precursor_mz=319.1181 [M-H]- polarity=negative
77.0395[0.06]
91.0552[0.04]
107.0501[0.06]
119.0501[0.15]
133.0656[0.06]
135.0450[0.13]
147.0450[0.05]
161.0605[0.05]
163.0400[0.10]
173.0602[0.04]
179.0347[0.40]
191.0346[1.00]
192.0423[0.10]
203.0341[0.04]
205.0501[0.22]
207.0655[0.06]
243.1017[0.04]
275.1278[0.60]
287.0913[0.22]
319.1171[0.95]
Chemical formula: C17H20O6. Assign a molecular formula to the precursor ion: C17H19O6-. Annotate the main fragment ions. 275.1278 C16H19O4-, 191.0346 C10H7O4-, 179.0347 C9H7O4-. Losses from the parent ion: CO2 (carbon dioxide) to 275.1278. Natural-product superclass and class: Polyketides > Cyclic polyketides. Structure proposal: COc1c(C)c2c(c(O)c1CC=C(C)CCC(=O)O)C(=O)OC2. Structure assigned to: mycophenolic acid. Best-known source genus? Penicillium. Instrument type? Orbitrap ID-X, MSn scans merged into one pseudo-MS2. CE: merged NCE 20/30/40/60.
